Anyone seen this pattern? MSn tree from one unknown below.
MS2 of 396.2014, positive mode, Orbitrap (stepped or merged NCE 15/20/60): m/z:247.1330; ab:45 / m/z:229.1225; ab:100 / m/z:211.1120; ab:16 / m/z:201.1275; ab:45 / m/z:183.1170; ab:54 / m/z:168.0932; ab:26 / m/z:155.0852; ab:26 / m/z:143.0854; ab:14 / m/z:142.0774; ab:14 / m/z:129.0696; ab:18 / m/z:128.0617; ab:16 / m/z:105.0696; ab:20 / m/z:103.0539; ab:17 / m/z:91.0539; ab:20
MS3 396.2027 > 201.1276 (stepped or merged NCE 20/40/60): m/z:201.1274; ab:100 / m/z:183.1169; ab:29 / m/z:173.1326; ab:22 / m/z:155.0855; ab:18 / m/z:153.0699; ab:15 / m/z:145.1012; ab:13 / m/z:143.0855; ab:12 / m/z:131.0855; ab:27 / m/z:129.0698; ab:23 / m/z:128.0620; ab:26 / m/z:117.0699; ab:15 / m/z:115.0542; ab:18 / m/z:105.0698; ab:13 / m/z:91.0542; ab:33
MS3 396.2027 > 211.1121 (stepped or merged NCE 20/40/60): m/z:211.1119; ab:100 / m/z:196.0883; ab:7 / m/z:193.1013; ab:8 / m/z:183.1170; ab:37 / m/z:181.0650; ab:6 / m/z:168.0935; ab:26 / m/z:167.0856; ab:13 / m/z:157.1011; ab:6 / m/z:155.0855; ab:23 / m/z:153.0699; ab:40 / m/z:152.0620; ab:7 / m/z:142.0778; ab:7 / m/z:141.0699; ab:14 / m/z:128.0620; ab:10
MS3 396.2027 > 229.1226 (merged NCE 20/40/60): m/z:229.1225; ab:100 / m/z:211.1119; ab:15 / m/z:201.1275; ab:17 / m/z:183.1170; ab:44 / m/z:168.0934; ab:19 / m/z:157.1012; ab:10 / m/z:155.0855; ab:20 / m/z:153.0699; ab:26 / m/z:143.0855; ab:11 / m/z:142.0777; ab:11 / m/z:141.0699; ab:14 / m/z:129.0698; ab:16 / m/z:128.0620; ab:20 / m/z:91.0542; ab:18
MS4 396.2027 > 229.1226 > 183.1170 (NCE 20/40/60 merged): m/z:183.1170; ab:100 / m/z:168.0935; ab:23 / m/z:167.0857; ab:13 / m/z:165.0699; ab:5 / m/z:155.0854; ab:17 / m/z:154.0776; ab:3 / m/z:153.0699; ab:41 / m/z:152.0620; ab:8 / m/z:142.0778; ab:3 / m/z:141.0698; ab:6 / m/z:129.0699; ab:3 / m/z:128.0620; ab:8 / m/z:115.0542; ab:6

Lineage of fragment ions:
C20H30NO7+ -(C6H13NO6)-> C14H17O+
C20H30NO7+ -(C5H15NO6)-> C15H15O+
C20H30NO7+ -(C5H13NO5)-> C15H17O2+ -(CH2O2)-> C14H15+
Ionized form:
[M+NH4]+
Best-fit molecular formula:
C20H26O7
Based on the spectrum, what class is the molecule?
Terpene lactones
Translate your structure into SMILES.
C=C1C(=O)OC2C=C(CO)CCC=C(C)CC(OC(=O)C(=C)C(O)CO)C12
Best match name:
cnicin
